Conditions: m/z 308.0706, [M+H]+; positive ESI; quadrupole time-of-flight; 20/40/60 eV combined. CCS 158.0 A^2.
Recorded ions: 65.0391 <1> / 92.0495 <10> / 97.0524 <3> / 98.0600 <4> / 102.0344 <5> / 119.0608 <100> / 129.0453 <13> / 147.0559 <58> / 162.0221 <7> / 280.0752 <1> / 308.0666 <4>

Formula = C13H13N3O4S
Smiles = O=C1CN(S(=O)(=O)c2c(C)noc2C)c2ccccc2N1
